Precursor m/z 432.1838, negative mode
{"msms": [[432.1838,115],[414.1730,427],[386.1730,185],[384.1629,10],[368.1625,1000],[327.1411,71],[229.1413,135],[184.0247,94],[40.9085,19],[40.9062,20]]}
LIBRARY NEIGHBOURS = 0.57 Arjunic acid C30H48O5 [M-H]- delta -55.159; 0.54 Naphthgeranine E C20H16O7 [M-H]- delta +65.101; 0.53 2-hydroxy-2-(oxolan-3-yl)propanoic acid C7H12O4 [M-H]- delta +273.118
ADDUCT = [M-H]-
FORMULA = C15H27N7O8
FRAGMENTS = 414.1730 C15H24N7O7-, 229.1413 C8H17N6O2-, 184.0247 C7H6NO5-
CLASS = Amino acids, peptides, and analogues
NAME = Arg-gly-asp-ser
SMILES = NC(N)=NCCCC(N)C(=O)NCC(=O)NC(CC(=O)O)C(=O)NC(CO)C(=O)O
INSTRUMENT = Orbitrap ID-X
COLLISION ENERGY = 20% (normalized)
